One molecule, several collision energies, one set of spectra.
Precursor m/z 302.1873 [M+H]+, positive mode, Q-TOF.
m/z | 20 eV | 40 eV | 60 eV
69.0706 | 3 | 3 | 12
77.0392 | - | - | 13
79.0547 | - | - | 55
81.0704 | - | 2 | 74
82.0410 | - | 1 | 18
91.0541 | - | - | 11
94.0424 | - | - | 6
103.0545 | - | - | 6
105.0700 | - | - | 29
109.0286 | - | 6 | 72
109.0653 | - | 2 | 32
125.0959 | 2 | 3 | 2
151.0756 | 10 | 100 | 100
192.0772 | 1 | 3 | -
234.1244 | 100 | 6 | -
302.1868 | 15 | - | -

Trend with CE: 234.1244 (C12H16N3O2+) dominant early, 151.0756 (C9H11O2+) dominant late.
1. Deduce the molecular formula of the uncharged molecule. C17H23N3O2
2. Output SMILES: Cc1oc(C(C)C)cc1C(=O)Nc1cnn(C(C)C2CC2)c1
